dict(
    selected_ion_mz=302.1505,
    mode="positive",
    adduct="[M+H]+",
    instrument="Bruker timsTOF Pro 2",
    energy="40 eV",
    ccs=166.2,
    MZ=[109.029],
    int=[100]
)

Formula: C16H19N3O3
Fragments: 109.029 C6H5O2+
Rdbe: 9
Smiles: C1CCC2CN(C(=O)c3cocc3C)CC12c1nc(C)no1
